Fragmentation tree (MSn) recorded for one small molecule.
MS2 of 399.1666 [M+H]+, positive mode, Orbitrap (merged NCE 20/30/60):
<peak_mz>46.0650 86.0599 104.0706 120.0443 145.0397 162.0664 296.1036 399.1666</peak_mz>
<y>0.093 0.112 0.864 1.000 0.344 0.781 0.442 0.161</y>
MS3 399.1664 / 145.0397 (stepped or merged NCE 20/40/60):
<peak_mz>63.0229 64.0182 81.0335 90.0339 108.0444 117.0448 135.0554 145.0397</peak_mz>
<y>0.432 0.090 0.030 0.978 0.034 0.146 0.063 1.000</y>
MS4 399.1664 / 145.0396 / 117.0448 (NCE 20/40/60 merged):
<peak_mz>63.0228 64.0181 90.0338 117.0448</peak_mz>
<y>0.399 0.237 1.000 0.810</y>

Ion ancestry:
C20H23N4O5+, minus C12H18N2O4 gives C8H5N2O+, minus CO gives C7H5N2+
Give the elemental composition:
C20H22N4O5
Assign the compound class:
Depsides and depsidones
Structure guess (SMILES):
CN(C)C(=O)COC(=O)Cc1ccc(OC(=O)c2ccc(N=C(N)N)cc2)cc1
Molecule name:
Camostat Mesilate
